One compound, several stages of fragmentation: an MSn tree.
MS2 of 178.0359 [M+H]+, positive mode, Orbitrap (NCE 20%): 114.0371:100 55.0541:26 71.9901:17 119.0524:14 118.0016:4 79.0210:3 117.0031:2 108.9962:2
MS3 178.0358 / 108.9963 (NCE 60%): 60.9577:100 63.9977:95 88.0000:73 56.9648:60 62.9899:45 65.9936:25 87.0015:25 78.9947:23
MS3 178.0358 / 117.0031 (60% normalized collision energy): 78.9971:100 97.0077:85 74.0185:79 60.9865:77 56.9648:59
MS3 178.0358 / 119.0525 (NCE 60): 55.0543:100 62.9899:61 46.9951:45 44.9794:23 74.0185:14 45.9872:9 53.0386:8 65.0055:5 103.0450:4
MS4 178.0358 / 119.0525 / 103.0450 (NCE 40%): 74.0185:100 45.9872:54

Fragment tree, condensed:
C6H12NOS2+, minus CHNS gives C5H11OS+
formula: C6H11NOS2
name: 4-Methylsulfinylbutyl isothiocyanate
smiles: C[S+]([O-])CCCCN=C=S
